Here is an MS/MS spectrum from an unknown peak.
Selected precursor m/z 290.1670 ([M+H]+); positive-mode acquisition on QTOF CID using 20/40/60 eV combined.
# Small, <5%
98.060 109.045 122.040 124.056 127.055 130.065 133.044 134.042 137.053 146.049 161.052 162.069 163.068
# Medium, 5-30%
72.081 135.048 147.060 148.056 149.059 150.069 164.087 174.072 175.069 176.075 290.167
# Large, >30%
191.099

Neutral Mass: 289.1590
Precursor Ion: C16H21FN3O+
Fragments: 191.099 C11H12FN2+; 176.075 C10H9FN2+; 175.069 C10H8FN2+; 174.072 C11H9FN+; 164.087 C10H11FN+; 147.060 C10H8F+; 72.081 C4H10N+
Diagnostic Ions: 72.081 = valine immonium
Formula: C16H20FN3O
Rdbe: 8
Groups: amide, aniline nitrogen, nitrile, benzene ring, pyrrolidine, aryl fluoride
Smiles: C1CCN(C(=O)C(Nc2ccc(F)cc2C#N)C(C)C)C1
